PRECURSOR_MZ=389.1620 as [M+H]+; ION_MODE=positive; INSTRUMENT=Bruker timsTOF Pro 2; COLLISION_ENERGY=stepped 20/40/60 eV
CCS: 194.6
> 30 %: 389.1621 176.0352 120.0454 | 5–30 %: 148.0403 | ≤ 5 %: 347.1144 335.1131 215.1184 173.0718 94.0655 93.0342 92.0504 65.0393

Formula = C22H20N4O3
Smiles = CC1CC1c1cc(NC(=O)c2cccc3c2oc(=O)n3C)n(-c2ccccc2)n1
